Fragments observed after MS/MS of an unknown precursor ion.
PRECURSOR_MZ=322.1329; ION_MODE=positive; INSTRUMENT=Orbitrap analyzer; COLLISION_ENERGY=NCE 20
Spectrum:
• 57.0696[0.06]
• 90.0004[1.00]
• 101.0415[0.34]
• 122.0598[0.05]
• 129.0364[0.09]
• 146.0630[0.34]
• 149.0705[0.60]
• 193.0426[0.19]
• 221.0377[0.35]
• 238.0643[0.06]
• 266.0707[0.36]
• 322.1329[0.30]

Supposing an [M+H]+ ion, M works out to 322.1329 - 1.0073 = 321.1256 Da.
Searched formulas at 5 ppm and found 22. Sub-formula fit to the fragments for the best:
C14H19N5O2S -1.0 ppm, 100%
C9H19F4N5OS +3.0 ppm, 53%
C13H23NO6S +3.2 ppm, 55%
C11H20FN5O3S -4.6 ppm, 72%
With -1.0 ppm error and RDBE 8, C14H19N5O2S fits the fragments better than the alternatives.
Here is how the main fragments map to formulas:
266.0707 C10H12N5O2S+, loss of butene (C4H8)
146.0630 C6H12NOS+, loss of C8H8N4O
129.0364 C6H9OS+, loss of C8H11N5O
90.0004 C2H4NOS+, loss of C12H16N4O
57.0696 C4H9+, loss of C10H11N5O2S; butyl cation
Hence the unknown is COc1ccccc1-n1nnnc1SCC(=O)NC(C)(C)C, corresponding to C14H19N5O2S.
